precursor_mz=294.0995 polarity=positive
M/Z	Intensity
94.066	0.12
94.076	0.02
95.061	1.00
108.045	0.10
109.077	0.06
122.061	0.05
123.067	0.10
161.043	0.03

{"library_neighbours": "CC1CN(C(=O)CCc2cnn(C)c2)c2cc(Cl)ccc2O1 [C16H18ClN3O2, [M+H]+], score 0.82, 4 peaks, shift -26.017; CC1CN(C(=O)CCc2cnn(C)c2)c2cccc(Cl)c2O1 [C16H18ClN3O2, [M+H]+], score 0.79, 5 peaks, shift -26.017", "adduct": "[M+H]+", "formula": "C14H16ClN3O2", "fragments": "122.061 C7H8NO+, 109.077 C6H9N2+, 108.045 C6H6NO+, 95.061 C5H7N2+, 94.066 C6H8N+", "smiles": "COc1cc(NC(=O)CCc2cnn(C)c2)ccc1Cl", "instrument": "Bruker timsTOF Pro 2", "collision_energy": "60 eV", "ccs": "252.5"}
